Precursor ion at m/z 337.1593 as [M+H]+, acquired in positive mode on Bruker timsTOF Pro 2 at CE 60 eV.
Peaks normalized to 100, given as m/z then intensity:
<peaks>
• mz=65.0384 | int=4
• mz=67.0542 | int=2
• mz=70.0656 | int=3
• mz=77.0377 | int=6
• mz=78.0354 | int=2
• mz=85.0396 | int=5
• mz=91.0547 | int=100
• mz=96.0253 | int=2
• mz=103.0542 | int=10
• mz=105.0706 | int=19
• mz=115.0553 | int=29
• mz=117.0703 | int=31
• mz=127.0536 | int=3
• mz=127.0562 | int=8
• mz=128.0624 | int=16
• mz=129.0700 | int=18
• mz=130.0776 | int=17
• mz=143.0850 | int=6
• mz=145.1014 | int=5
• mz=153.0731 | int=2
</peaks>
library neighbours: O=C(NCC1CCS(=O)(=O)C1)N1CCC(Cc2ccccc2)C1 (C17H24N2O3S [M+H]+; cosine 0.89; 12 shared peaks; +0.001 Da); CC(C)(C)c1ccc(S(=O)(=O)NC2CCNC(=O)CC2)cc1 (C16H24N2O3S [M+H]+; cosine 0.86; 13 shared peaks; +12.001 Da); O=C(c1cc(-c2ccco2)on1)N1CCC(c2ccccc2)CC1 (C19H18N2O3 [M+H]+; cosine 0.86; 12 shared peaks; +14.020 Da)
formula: C17H24N2O3S
fragments: 117.0703 C9H9+; 115.0553 C9H7+; 91.0547 C7H7+
diagnostic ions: 91.0547 = benzyl/tropylium, 77.0377 = phenyl
smiles: CS(=O)(=O)NC1CCN(C(=O)C2(CCc3ccccc3)CC2)C1
